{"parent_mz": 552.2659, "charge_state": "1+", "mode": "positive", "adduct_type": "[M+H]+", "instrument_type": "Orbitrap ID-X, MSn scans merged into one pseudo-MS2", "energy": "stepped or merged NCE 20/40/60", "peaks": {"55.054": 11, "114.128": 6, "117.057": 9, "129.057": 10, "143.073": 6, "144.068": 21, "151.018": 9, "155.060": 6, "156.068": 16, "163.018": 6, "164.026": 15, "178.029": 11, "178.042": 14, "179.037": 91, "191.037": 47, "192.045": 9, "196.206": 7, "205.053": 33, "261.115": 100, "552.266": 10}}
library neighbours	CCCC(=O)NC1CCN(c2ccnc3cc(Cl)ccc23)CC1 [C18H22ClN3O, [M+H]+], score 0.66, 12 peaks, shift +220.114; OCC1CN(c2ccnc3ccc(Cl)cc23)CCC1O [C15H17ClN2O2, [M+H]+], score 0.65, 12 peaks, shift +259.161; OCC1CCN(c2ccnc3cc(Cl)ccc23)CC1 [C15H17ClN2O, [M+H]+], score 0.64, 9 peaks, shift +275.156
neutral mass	551.2583
candidate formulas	C31H39Cl2N5 (+0.7 ppm), C26H44ClF2N3OS2 (+0.7 ppm), C27H42F4NO2PS (-4.3 ppm); 160 CHNOPSFCl formulas within 5 ppm
formula	C31H39Cl2N5
rdbe	14
groups	tertiary amine, benzene ring, pyridine, aryl chloride
smiles	C(CCCNc1ccnc2cc(Cl)ccc12)CCN(C)CCCCCCNc1ccnc2cc(Cl)ccc12
